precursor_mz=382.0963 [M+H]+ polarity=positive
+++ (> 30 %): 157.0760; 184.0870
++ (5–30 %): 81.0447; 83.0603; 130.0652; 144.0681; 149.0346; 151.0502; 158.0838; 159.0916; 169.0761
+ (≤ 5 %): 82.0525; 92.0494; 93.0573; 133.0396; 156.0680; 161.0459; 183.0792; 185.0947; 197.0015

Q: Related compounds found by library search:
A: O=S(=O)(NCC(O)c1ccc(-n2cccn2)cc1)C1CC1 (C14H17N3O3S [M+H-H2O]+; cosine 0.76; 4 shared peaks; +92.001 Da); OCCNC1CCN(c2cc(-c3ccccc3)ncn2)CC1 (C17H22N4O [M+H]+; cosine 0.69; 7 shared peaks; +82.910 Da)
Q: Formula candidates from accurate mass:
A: C18H15N5O3S (-1.4 ppm), C11H17F5N3O4P (+3.5 ppm), C11H21F2NO9S (-3.9 ppm), C15H22ClFNO5P (-4.7 ppm); 75 CHNOPSFCl formulas within 5 ppm
Q: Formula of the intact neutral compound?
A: C18H15N5O3S
Q: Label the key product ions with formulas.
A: 184.0870 C11H10N3+; 169.0761 C11H9N2+; 158.0838 C10H10N2+; 157.0760 C10H9N2+; 144.0681 C9H8N2+
Q: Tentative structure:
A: O=c1[nH]c2ccc(S(=O)(=O)N3Cc4cnn(-c5ccccc5)c4C3)cc2[nH]1
Q: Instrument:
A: Orbitrap ID-X
Q: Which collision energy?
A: NCE 45%
